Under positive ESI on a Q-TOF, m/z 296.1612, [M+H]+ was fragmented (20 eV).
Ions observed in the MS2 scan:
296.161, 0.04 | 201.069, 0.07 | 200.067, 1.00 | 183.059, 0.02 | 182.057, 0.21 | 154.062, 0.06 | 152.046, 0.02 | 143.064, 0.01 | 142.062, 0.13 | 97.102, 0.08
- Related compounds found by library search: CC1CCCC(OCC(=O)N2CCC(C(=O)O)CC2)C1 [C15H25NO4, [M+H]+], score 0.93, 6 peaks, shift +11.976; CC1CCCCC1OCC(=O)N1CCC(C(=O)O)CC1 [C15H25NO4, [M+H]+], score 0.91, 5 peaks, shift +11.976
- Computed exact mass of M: 295.1532
- Candidate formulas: C14H27ClFNS (+0.8 ppm), C7H18F5N7 (-1.6 ppm), C14H21N3O4 (+2.4 ppm), C12H26NO5P (-3.2 ppm), C14H21F4NO (-6.8 ppm); 20 CHNOPSFCl formulas within 10 ppm
- State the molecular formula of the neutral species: C14H21N3O4
- Annotated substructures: carboxylic acid, amide, pyrazole
- SMILES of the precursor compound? CC1CCCC(OCC(=O)Nc2ccn(CC(=O)O)n2)C1
